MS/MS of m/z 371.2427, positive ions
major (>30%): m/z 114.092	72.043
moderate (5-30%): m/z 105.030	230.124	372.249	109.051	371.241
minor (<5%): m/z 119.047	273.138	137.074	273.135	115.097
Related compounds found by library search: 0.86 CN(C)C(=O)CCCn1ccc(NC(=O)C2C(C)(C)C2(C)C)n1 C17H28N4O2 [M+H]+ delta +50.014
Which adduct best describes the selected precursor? [M+Na]+
If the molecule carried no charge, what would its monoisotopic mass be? 348.2525
Determine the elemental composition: C19H32N4O2
Major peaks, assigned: 114.092 C6H12NO+; 105.030 C5H6NaO+; 72.043 C3H6NO+
Inferred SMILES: CC(C)C1CCC(C(=O)Nc2ccn(CCCC(=O)N(C)C)n2)CC1
Can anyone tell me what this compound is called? (1r,4r)-N-{1-[3-(dimethylcarbamoyl)propyl]-1H-pyrazol-3-yl}-4-(propan-2-yl)cyclohexane-1-carboxamide
Instrument: Bruker timsTOF Pro 2
Energy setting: 60 eV
CCS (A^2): 201.3
